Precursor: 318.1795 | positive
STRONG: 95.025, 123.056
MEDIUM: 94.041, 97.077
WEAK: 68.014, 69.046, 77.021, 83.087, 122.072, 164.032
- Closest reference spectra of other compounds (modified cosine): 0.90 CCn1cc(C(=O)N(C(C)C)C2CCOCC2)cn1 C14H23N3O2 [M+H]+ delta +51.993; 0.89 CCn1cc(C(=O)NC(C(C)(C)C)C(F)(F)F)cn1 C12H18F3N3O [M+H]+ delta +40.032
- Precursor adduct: [M+H]+
- MolecularFormula: C15H22F3N3O
- Calculated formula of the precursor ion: C15H23F3N3O+
- Which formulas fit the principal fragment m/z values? 164.032 C6H5F3NO+, 123.056 C6H7N2O+, 97.077 C5H9N2+, 95.025 C4H3N2O+, 77.021 C3H3F2+, 69.046 C3H5N2+
- Output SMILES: CCn1cc(C(=O)N(CCC(F)(F)F)C2CCCCC2)cn1
- Record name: N-cyclohexyl-1-ethyl-N-(3,3,3-trifluoropropyl)-1H-pyrazole-4-carboxamide
- Instrument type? Bruker timsTOF Pro 2
- Collision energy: 60 eV
- Collision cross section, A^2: 171.9
